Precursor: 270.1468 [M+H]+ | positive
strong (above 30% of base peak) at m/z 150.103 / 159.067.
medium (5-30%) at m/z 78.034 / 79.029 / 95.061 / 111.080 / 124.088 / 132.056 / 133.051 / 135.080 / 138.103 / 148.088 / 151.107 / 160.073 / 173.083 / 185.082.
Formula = C13H15N7
Fragments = 173.083 C9H9N4+; 159.067 C8H7N4+; 150.103 C8H12N3+; 133.051 C6H5N4+; 124.088 C6H10N3+
Smiles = CCc1nc2n(n1)CC(Nc1nccnc1C#N)CC2
Instrument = Bruker timsTOF Pro 2
Collision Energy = 40 eV
Ccs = 163.9
